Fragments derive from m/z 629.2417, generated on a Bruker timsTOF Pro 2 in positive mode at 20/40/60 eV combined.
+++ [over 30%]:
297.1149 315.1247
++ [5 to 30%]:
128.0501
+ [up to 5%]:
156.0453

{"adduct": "[2M+H]+", "formula": "C19H14N4O", "groups": "amide, benzene ring, pyridine, pyrazole", "smiles": "O=C(Nc1cccc(-c2ccn[nH]2)c1)c1ccc2ccccc2n1"}
